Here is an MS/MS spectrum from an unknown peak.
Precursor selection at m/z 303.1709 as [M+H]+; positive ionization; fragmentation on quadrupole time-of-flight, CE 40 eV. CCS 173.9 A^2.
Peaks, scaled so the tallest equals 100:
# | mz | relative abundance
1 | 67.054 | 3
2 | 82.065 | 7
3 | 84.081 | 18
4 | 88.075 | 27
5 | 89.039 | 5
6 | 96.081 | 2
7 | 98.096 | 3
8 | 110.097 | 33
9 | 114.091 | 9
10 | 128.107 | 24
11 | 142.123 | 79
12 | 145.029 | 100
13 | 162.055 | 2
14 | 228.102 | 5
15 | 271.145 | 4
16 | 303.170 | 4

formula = C17H22N2O3
smiles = COCCN1CCCC1CNC(=O)c1cc2ccccc2o1
name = N-{[1-(2-methoxyethyl)pyrrolidin-2-yl]methyl}-1-benzofuran-2-carboxamide
